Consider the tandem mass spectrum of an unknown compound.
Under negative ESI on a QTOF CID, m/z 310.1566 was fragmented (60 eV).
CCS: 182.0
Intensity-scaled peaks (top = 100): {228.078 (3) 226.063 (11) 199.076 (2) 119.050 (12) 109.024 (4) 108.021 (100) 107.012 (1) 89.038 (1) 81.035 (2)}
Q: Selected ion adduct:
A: [M-H]-
Q: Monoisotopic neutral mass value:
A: 311.1634
Q: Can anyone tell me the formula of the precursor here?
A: C18H20N3O2-
Q: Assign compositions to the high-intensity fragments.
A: 228.078 C12H10N3O2-, 226.063 C12H8N3O2-, 119.050 C8H7O-, 108.021 C4H2N3O-
Q: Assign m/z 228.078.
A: C12H10N3O2-
Q: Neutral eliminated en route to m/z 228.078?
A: C6H10
Q: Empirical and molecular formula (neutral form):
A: C18H21N3O2
Q: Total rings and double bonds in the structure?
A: 10
Q: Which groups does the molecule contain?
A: amide, benzene ring, pyrazole
Q: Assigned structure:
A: O=C(Nc1ccnn1C1CCCCC1)c1ccc2c(c1)COC2
Q: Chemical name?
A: N-(1-cyclohexyl-1H-pyrazol-5-yl)-1,3-dihydro-2-benzofuran-5-carboxamide
